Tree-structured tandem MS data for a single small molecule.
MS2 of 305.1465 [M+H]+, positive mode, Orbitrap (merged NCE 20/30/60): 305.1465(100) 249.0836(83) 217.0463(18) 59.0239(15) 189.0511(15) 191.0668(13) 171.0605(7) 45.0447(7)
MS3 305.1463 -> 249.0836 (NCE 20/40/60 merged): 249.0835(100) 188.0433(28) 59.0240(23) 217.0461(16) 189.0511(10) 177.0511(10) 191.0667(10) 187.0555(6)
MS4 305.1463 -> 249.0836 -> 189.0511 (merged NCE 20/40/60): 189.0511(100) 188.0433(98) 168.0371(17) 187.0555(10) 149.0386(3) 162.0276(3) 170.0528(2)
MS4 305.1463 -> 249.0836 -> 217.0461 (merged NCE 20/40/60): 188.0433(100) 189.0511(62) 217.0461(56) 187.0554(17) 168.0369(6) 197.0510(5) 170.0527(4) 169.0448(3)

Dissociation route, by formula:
C17H19F2N2O+ -(C4H8)-> C13H11F2N2O+ -(CH4N2O)-> C12H7F2+
C17H19F2N2O+ -(C4H8)-> C13H11F2N2O+ -(H4N2)-> C13H7F2O+
Formula: C17H18F2N2O
Smiles: CCCCNNC(=O)c1ccc(-c2cccc(F)c2F)cc1
